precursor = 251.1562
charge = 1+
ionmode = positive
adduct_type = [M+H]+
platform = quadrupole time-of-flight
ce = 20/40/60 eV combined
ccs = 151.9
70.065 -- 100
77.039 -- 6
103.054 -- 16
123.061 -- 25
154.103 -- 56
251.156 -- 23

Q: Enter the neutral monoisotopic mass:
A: 250.1481
Q: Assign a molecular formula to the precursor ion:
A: C14H20FN2O+
Q: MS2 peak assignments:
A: 154.103 C9H13FN+, 123.061 C8H8F+, 70.065 C4H8N+
Q: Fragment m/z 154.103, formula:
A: C9H13FN+
Q: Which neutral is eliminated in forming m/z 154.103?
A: C5H7NO
Q: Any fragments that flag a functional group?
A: 77.039 = phenyl, 70.065 = pyrrolinium (proline/pyrrolidine immonium)
Q: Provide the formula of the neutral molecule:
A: C14H19FN2O
Q: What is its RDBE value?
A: 6
Q: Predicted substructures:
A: amide; secondary amine; benzene ring; pyrrolidine; aryl fluoride
Q: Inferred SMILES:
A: CN(CCc1ccccc1F)C(=O)C1CCCN1
